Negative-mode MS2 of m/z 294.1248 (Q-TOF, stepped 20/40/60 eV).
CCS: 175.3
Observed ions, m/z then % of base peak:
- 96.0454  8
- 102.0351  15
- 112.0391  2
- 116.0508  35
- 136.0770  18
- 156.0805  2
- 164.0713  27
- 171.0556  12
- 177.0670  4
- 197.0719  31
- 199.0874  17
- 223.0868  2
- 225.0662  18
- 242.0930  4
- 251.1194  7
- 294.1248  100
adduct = [M-H]-
formula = C17H17N3O2
rdbe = 11
groups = amide; lactam; nitrile; benzene ring; alkyne
smiles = CC#CCNC(=O)C1CCC(=O)N1Cc1cccc(C#N)c1
